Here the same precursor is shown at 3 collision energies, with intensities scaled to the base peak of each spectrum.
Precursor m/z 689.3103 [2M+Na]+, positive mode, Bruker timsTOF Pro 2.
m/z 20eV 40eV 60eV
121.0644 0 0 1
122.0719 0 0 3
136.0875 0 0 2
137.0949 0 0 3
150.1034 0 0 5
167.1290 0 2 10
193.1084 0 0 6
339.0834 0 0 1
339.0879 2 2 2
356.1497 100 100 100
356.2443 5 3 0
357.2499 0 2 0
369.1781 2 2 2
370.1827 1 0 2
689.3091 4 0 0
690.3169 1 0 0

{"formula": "C16H20FN5O2", "smiles": "CCCN1CCN(C(=O)Cn2ncn(C)c2=O)c2cc(F)ccc21"}
